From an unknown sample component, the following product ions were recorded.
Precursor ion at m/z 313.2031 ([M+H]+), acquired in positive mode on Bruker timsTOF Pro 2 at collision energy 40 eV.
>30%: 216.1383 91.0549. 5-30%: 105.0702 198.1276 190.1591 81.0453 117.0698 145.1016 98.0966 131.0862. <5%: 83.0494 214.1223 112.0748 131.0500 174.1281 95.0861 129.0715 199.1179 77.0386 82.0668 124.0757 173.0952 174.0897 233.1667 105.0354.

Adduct [M+H]+ -> M = 313.2031 - 1.0073 = 312.1958 Da
formula_candidates=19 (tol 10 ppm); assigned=C18H24N4O; error=+2.6 ppm; rdbe=9
Product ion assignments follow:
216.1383 C14H18NO+, loss of C4H7N3
198.1276 C14H16N+, loss of C4H9N3O
190.1591 C13H20N+, loss of C5H5N3O
105.0702 C8H9+, loss of C10H16N4O
91.0549 C7H7+, loss of C11H18N4O; benzyl/tropylium
Fragmentation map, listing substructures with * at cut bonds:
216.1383 *C(=O)N1CCC(C)(C)C(c2ccccc2)C1
190.1591 *N1CCC(C)(C)C(c2ccccc2)C1
105.0702 *CC(*)c1ccccc1
91.0549 *C(*)c1ccccc1
Identified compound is 4,4-dimethyl-3-phenyl-N-[(1H-pyrazol-3-yl)methyl]piperidine-1-carboxamide; C18H24N4O; c1c[nH]nc1CNC(=O)N1CCC(C)(C)C(c2ccccc2)C1
